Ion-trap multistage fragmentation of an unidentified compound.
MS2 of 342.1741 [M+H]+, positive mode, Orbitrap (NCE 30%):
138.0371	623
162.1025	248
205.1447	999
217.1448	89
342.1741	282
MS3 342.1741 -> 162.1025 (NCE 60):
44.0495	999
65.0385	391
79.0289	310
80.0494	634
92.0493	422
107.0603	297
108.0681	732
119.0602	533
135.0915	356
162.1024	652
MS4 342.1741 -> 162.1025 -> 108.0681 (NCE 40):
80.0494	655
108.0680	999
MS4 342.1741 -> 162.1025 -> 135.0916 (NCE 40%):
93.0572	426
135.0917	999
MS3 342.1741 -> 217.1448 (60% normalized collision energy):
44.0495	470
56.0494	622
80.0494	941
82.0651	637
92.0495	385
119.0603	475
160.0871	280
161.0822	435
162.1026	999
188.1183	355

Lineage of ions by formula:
C18H24N5S+ -(C9H12N2S)-> C9H12N3+ -(C3H4N)-> C6H8N2+
C18H24N5S+ -(C9H12N2S)-> C9H12N3+ -(CHN)-> C8H11N2+
C18H24N5S+ -(C6H7NS)-> C12H17N4+
Based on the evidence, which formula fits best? C18H23N5S. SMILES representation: c1cc(N2CCN(Cc3nc4c(s3)CCC4)CC2)nnc1C1CC1.
